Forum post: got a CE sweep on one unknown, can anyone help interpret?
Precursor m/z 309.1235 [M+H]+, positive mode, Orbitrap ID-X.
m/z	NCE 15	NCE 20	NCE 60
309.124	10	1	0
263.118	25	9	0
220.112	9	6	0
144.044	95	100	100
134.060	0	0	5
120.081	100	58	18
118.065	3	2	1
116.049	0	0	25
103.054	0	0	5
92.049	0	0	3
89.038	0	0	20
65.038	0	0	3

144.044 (C9H6NO+) becomes the base peak at high energy, while 120.081 (C8H10N+) holds that role at low energy.
Q: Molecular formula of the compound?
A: C18H16N2O3
Q: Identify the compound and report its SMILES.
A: O=C(NC(Cc1ccccc1)C(=O)O)c1cc2ccccc2[nH]1
